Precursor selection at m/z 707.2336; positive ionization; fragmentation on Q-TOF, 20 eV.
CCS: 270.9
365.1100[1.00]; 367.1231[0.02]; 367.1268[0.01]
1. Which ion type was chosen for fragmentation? [2M+Na]+
2. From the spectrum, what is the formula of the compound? C18H18N2O5
3. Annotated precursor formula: C36H36N4NaO10+
